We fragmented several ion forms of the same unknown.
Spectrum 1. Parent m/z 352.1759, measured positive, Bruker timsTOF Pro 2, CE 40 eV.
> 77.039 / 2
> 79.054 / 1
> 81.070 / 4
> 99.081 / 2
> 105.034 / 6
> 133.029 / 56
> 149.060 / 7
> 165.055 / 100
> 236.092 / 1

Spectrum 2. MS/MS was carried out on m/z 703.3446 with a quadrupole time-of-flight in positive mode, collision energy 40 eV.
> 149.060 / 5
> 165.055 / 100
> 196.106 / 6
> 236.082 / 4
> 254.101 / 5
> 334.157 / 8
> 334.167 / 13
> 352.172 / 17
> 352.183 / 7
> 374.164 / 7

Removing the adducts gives 351.1686 from 352.1759 as [M+H]+; 351.1687 from 703.3446 as [2M+H]+.
Formula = C18H25NO6
Fragments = from the [M+H]+ precursor, 165.055 C9H9O3+; 149.060 C9H9O2+; 133.029 C8H5O2+; 105.034 C7H5O+; 81.070 C6H9+
Smiles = COc1ccc(CNC(=O)C(C)OCC2CCCCO2)cc1C(=O)O
Name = 2-methoxy-5-({2-[(oxan-2-yl)methoxy]propanamido}methyl)benzoic acid
